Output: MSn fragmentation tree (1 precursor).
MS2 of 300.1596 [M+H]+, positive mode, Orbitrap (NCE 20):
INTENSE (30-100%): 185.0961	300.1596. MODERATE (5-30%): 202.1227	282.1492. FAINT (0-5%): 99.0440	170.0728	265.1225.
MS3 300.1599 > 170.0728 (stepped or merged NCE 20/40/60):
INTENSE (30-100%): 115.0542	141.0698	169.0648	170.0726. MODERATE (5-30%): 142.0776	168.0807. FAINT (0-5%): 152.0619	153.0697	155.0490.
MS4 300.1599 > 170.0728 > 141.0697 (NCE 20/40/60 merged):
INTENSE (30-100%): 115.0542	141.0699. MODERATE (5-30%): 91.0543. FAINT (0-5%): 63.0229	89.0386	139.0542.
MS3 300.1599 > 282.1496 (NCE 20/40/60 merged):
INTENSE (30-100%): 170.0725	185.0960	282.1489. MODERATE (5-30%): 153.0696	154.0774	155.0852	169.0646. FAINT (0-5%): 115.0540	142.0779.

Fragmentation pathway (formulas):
C18H22NO3+ -(C6H12NO2)-> C12H10O+ -(CHO)-> C11H9+
C18H22NO3+ -(H2O)-> C18H20NO2+
formula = C18H21NO3
smiles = COc1ccc2ccccc2c1CCNC(=O)C1CC(O)C1
